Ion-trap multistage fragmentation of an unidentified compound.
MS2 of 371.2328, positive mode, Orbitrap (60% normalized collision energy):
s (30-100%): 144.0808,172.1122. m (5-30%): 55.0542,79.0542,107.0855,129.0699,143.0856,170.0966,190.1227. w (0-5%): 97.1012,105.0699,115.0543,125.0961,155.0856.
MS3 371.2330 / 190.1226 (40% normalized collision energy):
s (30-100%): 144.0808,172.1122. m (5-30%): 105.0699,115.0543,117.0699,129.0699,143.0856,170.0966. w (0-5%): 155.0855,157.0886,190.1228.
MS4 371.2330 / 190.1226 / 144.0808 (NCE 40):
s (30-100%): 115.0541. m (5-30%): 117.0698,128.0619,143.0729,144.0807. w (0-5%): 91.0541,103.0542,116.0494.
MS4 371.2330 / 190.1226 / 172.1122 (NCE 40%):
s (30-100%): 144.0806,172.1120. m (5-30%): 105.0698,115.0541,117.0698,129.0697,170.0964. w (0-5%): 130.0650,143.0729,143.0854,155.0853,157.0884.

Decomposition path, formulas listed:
C22H31N2O3+, minus C10H15NO2 gives C12H16NO+, minus C2H6O gives C10H10N+
C22H31N2O3+, minus C10H15NO2 gives C12H16NO+, minus H2O gives C12H14N+
In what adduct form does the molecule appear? [M+H]+
What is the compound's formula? C22H30N2O3
SMILES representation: O=C(CCC1CCCC1)NCC(=O)N1CCCC2(C1)OCc1ccccc12
